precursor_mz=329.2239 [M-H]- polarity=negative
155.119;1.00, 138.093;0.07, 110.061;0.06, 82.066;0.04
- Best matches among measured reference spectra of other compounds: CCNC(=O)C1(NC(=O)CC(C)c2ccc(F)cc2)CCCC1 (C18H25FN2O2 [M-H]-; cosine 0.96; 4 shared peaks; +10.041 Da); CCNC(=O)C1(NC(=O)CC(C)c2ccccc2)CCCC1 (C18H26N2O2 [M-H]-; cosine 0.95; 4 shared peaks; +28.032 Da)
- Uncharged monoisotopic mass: 330.2307
- Formula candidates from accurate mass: C20H30N2O2 (+1.4 ppm), C13H27FN8O (+6.0 ppm), C18H29F3N2 (+8.8 ppm); 13 CHNOPSFCl formulas within 10 ppm
- Suggest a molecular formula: C20H30N2O2
- Report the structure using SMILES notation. CCNC(=O)C1(NC(=O)CC(C)c2ccc(CC)cc2)CCCC1
- Instrument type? Bruker timsTOF Pro 2
- Collision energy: 40 eV
- Collision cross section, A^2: 190.0
